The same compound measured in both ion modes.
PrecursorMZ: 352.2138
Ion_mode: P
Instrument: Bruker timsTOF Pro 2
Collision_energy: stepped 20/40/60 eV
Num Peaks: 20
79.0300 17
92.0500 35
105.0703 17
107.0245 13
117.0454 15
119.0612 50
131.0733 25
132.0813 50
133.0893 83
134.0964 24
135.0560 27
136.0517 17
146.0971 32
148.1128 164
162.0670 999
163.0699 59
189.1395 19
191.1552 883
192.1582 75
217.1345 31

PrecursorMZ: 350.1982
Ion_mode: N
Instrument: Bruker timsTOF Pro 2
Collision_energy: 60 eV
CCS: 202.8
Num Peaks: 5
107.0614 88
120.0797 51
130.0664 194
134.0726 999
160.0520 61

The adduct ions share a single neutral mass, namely 351.2065 from 352.2138 as [M+H]+, 351.2055 from 350.1982 as [M-H]-.
FORMULA	C20H25N5O
FRAGMENTS	from the [M+H]+ precursor, 191.1552 C12H19N2+, 162.0670 C8H8N3O+, 148.1128 C10H14N+, 133.0893 C9H11N+, 132.0813 C9H10N+
NAME	N-(6-cyclopropylpyridazin-3-yl)-4-(2,3-dimethylphenyl)piperazine-1-carboxamide
SMILES	Cc1cccc(N2CCN(C(=O)Nc3ccc(C4CC4)nn3)CC2)c1C
